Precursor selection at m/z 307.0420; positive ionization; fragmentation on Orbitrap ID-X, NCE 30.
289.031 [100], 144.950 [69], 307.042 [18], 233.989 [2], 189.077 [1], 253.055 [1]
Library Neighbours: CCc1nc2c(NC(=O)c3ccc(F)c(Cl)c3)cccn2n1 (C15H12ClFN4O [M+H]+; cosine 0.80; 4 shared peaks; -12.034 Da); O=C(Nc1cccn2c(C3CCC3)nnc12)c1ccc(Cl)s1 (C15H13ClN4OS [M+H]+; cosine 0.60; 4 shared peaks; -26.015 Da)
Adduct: [M+H]+
Candidate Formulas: C8H14ClF2N2O4P (-0.2 ppm), C10H14N2O5S2 (+1.0 ppm), C13H11ClN4OS (+1.7 ppm), C15H8F2O5 (+2.4 ppm); 41 CHNOPSFCl formulas within 5 ppm
Formula: C13H11ClN4OS
Fragments: 289.031 C13H10ClN4S+, 144.950 C5H2ClOS+
Smiles: CCc1nc2c(NC(=O)c3ccc(Cl)s3)cccn2n1
Name: 5-CHLORO-N-{2-ETHYL-[1,2,4]TRIAZOLO[1,5-A]PYRIDIN-8-YL}THIOPHENE-2-CARBOXAMIDE
